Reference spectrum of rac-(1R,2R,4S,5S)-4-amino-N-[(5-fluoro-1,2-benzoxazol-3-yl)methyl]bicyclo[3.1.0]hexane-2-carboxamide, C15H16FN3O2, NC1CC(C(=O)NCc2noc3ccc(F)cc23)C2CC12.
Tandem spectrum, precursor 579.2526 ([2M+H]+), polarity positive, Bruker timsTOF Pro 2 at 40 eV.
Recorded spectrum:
strong (>30%): 167.062 [C8H8FN2O+] 290.130 [C15H17FN3O2+]
medium (5-30%): 79.055 [C6H7+] 107.050 136.078
